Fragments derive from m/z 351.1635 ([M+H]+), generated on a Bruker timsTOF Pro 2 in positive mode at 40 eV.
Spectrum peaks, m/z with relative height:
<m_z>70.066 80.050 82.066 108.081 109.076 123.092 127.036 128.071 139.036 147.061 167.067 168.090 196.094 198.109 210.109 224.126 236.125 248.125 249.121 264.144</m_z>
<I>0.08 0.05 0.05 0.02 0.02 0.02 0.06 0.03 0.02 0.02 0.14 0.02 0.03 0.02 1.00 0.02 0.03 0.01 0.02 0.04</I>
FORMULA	C17H20F2N4O2
SMILES	O=C(O)Cn1cc(CCN2CCC(c3cccc(F)c3F)CC2)nn1
